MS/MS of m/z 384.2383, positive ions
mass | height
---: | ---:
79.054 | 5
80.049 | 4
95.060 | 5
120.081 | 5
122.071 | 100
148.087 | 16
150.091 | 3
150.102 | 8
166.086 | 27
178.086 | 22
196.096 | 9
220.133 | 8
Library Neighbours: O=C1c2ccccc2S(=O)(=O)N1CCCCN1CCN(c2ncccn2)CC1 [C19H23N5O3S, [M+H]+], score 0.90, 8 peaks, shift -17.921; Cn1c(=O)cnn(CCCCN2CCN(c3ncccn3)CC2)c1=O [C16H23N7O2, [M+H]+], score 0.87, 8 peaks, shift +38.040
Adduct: [M+H]+
Candidate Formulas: C16H29F4N5O (+0.5 ppm), C21H29N5O2 (-2.9 ppm), C13H30FN7O5 (+4.6 ppm); 18 CHNOPSFCl formulas within 5 ppm
Formula: C21H29N5O2
Fragments: 178.086 C10H12NO2+; 166.086 C9H12NO2+; 122.071 C6H8N3+
Class: Organoheterocyclic compounds > Diazinanes > Piperazines
Smiles: O=C1C2C3CCC(C3)C2C(=O)N1CCCCN1CCN(c2ncccn2)CC1
Name: Tandospirone
Instrument: Orbitrap ID-X
Collision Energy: NCE 60%
